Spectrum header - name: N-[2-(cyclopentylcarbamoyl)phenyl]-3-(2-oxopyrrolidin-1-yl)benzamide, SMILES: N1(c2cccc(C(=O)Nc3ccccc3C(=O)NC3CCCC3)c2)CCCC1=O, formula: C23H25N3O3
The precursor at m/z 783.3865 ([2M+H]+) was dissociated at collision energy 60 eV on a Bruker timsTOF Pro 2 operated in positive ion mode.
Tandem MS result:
(86.0962, 5) <C5H12N+>
(307.1091, 100) <C18H15N2O3+>
(308.1080, 8)
CCS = 286.4
